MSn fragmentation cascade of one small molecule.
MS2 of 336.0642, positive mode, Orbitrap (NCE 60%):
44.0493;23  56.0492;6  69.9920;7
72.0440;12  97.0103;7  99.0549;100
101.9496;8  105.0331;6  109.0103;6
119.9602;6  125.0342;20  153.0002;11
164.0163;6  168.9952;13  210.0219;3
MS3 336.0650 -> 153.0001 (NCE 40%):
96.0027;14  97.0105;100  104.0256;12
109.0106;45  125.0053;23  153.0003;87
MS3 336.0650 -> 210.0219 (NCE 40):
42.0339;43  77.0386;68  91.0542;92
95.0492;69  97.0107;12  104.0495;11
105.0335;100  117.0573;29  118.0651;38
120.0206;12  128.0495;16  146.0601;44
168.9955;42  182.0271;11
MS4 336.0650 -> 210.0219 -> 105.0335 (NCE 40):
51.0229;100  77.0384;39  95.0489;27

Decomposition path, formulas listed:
C14H14N3O5S+ -(C7H9N3O3)-> C7H5O2S+
C14H14N3O5S+ -(C5H6N2O2)-> C9H8NO3S+
- Ion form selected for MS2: [M+H]+
- Which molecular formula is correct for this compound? C14H13N3O5S
- Can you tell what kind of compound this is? Benzothiazines
- SMILES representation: Cc1cc(NC(=O)C2=C(O)c3ccccc3S(=O)(=O)N2C)no1
- Putative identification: isoxicam
